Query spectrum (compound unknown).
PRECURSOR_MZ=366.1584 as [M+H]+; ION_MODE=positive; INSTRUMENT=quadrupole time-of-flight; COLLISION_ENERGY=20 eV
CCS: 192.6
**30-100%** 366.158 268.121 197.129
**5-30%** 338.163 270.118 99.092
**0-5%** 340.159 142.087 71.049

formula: C18H24ClN3O3
smiles: Cc1ccc(Cl)cc1NC(=O)CN1CCN(C(=O)C2CCCO2)CC1
